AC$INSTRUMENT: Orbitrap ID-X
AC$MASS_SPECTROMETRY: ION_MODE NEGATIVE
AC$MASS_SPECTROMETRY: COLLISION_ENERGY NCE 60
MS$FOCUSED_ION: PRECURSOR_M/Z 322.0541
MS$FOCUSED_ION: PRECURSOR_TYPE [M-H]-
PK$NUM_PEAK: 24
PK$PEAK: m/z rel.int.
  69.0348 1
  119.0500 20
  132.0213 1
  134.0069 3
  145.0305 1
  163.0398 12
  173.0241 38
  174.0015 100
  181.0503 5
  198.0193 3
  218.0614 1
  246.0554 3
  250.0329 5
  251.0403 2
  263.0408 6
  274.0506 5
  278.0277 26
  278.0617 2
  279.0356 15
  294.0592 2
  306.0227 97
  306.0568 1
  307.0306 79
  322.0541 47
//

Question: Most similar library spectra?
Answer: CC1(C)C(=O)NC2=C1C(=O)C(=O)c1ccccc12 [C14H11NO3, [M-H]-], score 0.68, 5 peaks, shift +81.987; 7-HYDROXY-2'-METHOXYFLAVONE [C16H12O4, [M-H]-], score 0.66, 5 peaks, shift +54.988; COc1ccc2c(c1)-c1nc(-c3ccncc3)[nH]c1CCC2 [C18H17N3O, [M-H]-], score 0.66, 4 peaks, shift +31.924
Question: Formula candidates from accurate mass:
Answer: C16H15F2NS2 (-0.1 ppm), C18H13NO3S (-0.7 ppm), C11H19ClN3O2PS (-3.2 ppm); 37 CHNOPSFCl formulas within 5 ppm
Question: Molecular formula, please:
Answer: C18H13NO3S
Question: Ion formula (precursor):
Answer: C18H12NO3S-
Question: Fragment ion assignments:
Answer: 307.0306 C17H9NO3S-; 306.0227 C17H8NO3S-; 173.0241 C10H5O3-
Question: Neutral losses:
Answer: CH3 (a methyl radical) to 307.0306
Question: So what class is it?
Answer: Benzopyrans / 1-benzopyrans
Question: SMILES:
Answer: CCc1cc2c(=O)c(-c3nc4ccccc4s3)coc2cc1O
